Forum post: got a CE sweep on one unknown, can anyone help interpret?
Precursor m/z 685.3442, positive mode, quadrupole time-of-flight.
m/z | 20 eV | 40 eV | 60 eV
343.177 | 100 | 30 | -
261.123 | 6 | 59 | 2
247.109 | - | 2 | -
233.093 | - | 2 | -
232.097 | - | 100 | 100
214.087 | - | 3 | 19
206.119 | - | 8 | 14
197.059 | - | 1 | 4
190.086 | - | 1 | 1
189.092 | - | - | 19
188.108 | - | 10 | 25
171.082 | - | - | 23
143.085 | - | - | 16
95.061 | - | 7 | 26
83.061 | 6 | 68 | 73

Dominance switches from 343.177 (C18H23N4O3+) to 232.097 (C13H14NO3+) across the collision energy range.
1. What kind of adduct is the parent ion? [2M+H]+
2. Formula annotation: C18H22N4O3
3. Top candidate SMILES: Cn1cc(CNC(=O)N2CCC(c3ccccc3C(=O)O)CC2)cn1
